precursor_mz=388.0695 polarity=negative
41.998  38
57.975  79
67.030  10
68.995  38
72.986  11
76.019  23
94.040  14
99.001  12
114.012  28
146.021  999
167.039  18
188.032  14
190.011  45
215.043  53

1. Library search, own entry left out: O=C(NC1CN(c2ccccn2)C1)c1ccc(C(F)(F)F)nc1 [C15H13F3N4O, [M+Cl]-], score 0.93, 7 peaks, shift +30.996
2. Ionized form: [M+HCOO]-
3. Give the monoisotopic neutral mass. 343.0715
4. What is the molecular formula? C13H12F3N5OS
5. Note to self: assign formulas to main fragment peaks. 68.995 CF3-, 41.998 CNO-
6. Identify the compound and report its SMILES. Cc1nnc(N2CC(NC(=O)c3ccc(C(F)(F)F)nc3)C2)s1
7. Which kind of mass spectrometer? Orbitrap ID-X
8. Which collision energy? 60% (normalized)
